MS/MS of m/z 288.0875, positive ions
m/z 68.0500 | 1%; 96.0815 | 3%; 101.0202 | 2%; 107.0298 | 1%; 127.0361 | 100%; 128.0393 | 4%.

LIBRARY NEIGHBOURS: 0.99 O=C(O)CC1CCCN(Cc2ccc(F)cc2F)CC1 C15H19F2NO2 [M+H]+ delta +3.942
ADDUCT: [M+H]+
FORMULA: C13H15F2NO2S
SMILES: O=S(=O)(Cc1c(F)cccc1F)N1CC2CCC1C2
INSTRUMENT: Bruker timsTOF Pro 2
COLLISION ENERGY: 40 eV
